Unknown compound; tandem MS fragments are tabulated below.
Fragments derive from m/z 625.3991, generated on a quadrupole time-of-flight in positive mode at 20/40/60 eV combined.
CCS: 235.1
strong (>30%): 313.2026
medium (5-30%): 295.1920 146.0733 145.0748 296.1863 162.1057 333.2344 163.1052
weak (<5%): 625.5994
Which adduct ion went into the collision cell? [2M+H]+
If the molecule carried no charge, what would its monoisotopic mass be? 312.1950
Ion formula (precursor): C36H49N8O2+
Assigned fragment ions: 313.2026 C18H25N4O+; 295.1920 C18H23N4+; 145.0748 C9H9N2+
Identify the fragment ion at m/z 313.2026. C18H25N4O+
Which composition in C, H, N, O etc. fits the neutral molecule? C18H24N4O
Unsaturation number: 9
Functional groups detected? amide, secondary amine, pyridine, piperidine, pyrrolidine, imidazole
SMILES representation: Cc1cccc2nc(CNC(=O)CC3CC4CCC(C3)N4)cn12
